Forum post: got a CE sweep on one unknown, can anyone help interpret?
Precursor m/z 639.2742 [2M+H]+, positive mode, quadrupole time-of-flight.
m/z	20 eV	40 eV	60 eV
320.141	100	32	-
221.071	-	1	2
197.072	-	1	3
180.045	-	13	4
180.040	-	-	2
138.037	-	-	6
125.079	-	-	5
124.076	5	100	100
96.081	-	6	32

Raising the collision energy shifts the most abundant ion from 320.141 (C16H19FN3O3+) to 124.076 (C7H10NO+).
Q: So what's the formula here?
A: C16H18FN3O3
Q: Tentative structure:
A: CC(=O)Nc1ccc(C(=O)NC2CC(=O)N(C3CC3)C2)cc1F
